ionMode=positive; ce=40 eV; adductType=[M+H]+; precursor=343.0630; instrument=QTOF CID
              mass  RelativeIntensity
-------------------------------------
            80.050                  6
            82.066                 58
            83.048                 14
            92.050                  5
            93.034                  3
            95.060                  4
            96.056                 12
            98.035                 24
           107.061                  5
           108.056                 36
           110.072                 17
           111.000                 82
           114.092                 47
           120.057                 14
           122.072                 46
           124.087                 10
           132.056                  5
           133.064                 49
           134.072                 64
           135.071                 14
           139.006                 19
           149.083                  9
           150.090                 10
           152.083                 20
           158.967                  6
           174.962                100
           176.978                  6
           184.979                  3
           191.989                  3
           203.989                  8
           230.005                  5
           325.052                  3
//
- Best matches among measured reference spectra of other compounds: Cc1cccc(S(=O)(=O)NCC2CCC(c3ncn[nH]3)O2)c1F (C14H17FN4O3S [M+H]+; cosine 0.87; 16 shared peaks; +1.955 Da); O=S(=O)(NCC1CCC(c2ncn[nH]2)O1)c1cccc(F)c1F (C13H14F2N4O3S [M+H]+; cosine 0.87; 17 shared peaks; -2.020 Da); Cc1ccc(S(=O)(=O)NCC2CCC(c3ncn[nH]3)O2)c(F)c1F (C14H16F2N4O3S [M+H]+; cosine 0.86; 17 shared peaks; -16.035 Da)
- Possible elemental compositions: C10H18N2O7S2 (+0.5 ppm), C13H15ClN4O3S (+1.1 ppm), C19H15FOS2 (+2.6 ppm), C8H17F3N2O5S2 (+7.7 ppm), C16H17ClFO3P (-9.0 ppm); 124 CHNOPSFCl formulas within 10 ppm
- Proposed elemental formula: C13H15ClN4O3S
- Top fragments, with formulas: 174.962 C6H4ClO2S+, 134.072 C7H8N3+, 111.000 C6H4Cl+, 110.072 C5H8N3+, 108.056 C5H6N3+, 98.035 C3H4N3O+, 83.048 C5H7O+, 82.066 C5H8N+
- What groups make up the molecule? sulfonamide, benzene ring, aryl chloride
- Proper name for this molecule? 2-chloro-N-{[(2R,5S)-5-(1H-1,2,4-triazol-5-yl)oxolan-2-yl]methyl}benzene-1-sulfonamide
- Give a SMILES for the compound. n1cnc(C2CCC(CNS(=O)(=O)c3ccccc3Cl)O2)[nH]1
